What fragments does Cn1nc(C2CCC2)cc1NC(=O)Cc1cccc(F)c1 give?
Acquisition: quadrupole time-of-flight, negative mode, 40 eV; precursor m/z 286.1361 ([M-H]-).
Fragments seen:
strong (>30%): 109.0464 [C7H6F-]
medium (5-30%): 89.0405
weak (<5%): 122.0726 [C6H8N3-] 135.0257 [C8H4FO-]
CCS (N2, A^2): 176.4
